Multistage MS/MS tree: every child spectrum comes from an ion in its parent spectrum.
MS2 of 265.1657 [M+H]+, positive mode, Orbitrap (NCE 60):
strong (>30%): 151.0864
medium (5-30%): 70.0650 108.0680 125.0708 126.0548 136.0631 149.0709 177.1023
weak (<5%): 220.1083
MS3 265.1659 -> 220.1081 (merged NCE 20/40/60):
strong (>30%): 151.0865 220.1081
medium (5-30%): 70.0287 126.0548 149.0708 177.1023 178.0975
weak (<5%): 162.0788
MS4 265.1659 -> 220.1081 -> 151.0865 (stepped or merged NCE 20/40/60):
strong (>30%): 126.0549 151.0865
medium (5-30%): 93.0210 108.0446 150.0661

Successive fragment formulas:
C13H21N4O2+ -(C2H7N)-> C11H14N3O2+ -(C3H3NO)-> C8H11N2O+
Question: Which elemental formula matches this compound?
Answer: C13H20N4O2
Question: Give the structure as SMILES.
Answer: c1c(OC)ccnc1N1CCN(C(=O)NCC)CC1
